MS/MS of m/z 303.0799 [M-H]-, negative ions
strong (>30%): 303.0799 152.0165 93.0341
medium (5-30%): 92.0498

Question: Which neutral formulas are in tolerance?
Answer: C16H9FN6 (-0.3 ppm), C11H20F3O2PS (-0.6 ppm), C15H16N2O3S (-3.2 ppm), C13H15F3N2OS (+4.8 ppm); 29 CHNOPSFCl formulas within 5 ppm
Question: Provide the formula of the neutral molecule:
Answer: C15H16N2O3S
Question: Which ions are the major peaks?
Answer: 93.0341 C6H5O-
Question: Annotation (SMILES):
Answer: N(C(=O)COc1ccccc1)c1sc(C)c(C)c1C(N)=O
Question: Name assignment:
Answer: 4,5-dimethyl-2-(2-phenoxyacetamido)thiophene-3-carboxamide
Question: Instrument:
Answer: Orbitrap ID-X
Question: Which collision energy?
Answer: NCE 20/30/60 merged
